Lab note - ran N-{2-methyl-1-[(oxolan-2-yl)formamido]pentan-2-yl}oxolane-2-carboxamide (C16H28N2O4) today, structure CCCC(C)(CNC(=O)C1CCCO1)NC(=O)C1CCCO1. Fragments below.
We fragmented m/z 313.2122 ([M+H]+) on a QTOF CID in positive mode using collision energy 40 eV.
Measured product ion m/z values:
Intense [> 30 %]: 100.113, 71.050. Moderate [5–30 %]: 198.150, 83.086, 197.166, 116.071. Faint [≤ 5 %]: 100.076.
